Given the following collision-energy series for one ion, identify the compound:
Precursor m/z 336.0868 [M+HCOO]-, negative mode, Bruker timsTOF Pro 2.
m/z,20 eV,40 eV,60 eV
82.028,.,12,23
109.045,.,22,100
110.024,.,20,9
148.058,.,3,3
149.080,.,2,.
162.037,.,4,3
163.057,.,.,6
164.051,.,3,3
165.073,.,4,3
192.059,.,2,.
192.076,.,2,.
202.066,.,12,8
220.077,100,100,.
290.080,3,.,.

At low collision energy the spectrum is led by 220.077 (C12H11FNO2-); at high energy, 109.045 (C7H6F-) takes over.
Q: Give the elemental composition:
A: C13H13F4NO2
Q: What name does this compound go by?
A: 1-(5-fluoro-2-methylbenzoyl)-3-(trifluoromethyl)pyrrolidin-3-ol
Q: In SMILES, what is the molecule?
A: Cc1ccc(F)cc1C(=O)N1CCC(O)(C(F)(F)F)C1
